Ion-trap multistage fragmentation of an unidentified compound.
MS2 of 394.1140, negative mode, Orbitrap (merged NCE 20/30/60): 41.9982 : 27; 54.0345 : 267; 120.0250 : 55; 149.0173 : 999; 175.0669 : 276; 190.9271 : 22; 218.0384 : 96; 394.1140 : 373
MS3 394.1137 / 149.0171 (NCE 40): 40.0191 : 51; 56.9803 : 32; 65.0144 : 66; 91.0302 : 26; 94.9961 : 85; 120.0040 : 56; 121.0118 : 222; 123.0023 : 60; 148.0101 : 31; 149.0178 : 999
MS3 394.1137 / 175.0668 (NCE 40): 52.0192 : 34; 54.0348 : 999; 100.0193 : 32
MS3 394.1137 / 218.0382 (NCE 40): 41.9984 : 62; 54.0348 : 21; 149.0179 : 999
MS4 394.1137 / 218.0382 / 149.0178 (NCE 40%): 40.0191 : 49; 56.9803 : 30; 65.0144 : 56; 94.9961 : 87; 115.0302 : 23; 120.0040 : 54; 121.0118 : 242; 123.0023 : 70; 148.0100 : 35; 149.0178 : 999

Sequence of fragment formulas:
C20H17FN5OS-, minus C13H12FN3O gives C7H5N2S-
C20H17FN5OS-, minus C10H9N3OS gives C10H8FN2-
C20H17FN5OS-, minus C10H9FN2 gives C10H8N3OS-, minus C3H3NO gives C7H5N2S-
What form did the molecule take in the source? [M-H]-
What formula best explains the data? C20H18FN5OS
2D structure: c1(C(=O)NCCn2ccc(-c3ccsc3)n2)cc(-c2ccc(F)cc2)nn1C
